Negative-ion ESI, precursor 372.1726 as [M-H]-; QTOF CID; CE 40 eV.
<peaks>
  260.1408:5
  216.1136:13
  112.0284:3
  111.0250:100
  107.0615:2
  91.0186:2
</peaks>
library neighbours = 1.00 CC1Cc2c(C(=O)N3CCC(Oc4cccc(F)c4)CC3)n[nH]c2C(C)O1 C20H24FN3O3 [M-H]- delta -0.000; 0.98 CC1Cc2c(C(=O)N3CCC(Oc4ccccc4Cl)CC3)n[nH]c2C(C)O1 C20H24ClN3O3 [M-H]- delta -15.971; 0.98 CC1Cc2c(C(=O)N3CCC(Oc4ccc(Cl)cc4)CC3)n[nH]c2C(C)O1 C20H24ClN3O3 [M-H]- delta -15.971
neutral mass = 373.1802
formula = C20H24FN3O3
smiles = C1c2c(C(=O)N3CCC(Oc4ccc(F)cc4)CC3)n[nH]c2C(C)OC1C
name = rac-1-[(5R,7S)-5,7-dimethyl-1H,4H,5H,7H-pyrano[3,4-c]pyrazole-3-carbonyl]-4-(4-fluorophenoxy)piperidine
